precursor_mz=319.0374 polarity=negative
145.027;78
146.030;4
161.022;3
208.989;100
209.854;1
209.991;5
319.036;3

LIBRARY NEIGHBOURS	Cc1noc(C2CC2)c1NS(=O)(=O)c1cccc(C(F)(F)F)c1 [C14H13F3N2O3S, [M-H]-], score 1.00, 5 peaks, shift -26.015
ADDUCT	[M-H]-
CANDIDATE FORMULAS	C12H11F3N2O3S (+1.3 ppm), C15H5FN6O2 (-3.5 ppm), C13H4F4N6 (+4.1 ppm), C12H17ClN2O2S2 (+8.4 ppm), C17H11ClF2O2 (+9.7 ppm); 96 CHNOPSFCl formulas within 10 ppm
FORMULA	C12H11F3N2O3S
PRECURSOR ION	C12H10F3N2O3S-
FRAGMENTS	208.989 C7H4F3O2S-; 145.027 C7H4F3-
GROUPS	sulfonamide, benzene ring, trifluoromethyl
SMILES	O=S(=O)(Nc1c(C)noc1C)c1cccc(C(F)(F)F)c1
INSTRUMENT	Bruker timsTOF Pro 2
COLLISION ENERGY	20/40/60 eV combined
CCS	159.8
